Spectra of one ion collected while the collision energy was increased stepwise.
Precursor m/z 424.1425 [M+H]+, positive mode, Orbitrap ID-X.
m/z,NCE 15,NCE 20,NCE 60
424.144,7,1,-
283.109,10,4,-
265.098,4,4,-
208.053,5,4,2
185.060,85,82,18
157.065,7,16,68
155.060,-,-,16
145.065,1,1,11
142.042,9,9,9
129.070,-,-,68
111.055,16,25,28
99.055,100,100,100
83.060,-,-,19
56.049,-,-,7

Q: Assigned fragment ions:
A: 283.109 C16H15N2O3+, 185.060 C12H9O2+, 157.065 C11H9O+, 145.065 C10H9O+, 129.070 C10H9+, 111.055 C5H7N2O+, 99.055 C4H7N2O+, 83.060 C4H7N2+
Q: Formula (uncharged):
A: C23H22ClN3O3
Q: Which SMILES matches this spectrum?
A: c1(Cl)cccc(NC(=O)CC(C)=NNC(=O)COc2ccc3ccccc3c2)c1C
Q: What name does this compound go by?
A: (3E)-N-(3-chloro-2-methylphenyl)-3-{2-[(naphthalen-2-yloxy)acetyl]hydrazinylidene}butanamide
